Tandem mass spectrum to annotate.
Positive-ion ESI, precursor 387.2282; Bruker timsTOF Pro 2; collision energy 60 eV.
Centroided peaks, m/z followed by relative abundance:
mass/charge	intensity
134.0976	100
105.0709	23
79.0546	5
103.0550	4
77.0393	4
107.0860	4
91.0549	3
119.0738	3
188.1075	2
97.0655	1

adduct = [M+H]+
formula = C22H30N2O4
smiles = Cc1cccc(N2CC(C(=O)N3CC(C)OC4(CCOC4C)C3)CC2=O)c1C
